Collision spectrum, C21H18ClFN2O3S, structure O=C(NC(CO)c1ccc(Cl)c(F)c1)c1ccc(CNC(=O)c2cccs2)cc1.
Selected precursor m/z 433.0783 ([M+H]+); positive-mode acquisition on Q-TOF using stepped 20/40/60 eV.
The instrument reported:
89.0391 [3];
106.0656 [14];
109.0454 [3];
110.9903 [33];
118.0419 [2];
125.0157 [3];
132.0448 [7];
134.0605 [15];
155.0062 [4];
244.0436 [100];
261.0699 [19];
416.0524 [5];
433.0788 [4]
Ion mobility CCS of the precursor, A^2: 213.3
